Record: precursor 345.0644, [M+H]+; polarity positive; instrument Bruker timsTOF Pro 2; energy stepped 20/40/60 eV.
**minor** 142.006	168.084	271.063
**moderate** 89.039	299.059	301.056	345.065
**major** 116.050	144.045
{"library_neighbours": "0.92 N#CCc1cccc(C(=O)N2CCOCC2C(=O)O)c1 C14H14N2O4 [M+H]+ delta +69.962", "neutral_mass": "344.0564", "formula": "C17H13ClN2O4", "fragments": "299.059 C16H12ClN2O2+; 144.045 C9H6NO+; 116.050 C8H6N+", "smiles": "N#CCc1ccc(C(=O)Nc2ccc(OCC(=O)O)c(Cl)c2)cc1"}
